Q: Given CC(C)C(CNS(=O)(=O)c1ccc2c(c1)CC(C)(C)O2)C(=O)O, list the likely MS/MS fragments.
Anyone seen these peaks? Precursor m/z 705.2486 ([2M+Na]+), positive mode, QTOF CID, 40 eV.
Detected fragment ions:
211.037 9
212.047 7
240.067 10
327.126 6
364.119 100 C16H23NNaO5S+
